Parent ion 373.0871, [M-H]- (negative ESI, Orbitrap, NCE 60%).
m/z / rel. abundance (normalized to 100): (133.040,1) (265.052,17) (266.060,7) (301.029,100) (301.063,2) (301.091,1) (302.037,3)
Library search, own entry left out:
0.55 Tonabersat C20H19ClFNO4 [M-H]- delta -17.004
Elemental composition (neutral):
C18H16ClFN4O2
Annotated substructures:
aniline nitrogen, benzene ring, pyrimidine, aryl fluoride, aryl chloride
Structure, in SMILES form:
Nc1cc2c(Nc3ccc(F)c(Cl)c3)ncnc2cc1OC1CCOC1
